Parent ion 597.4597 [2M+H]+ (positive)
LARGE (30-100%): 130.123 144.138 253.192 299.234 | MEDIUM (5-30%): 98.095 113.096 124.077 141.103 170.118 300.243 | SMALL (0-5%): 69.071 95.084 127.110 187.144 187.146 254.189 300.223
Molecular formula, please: C16H30N2O3. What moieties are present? urea. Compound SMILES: C(CNC(=O)NC1CC(C)OC(C)C1)C1CC(OCC)C1. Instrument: Bruker timsTOF Pro 2. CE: 40 eV. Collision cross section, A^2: 262.1.
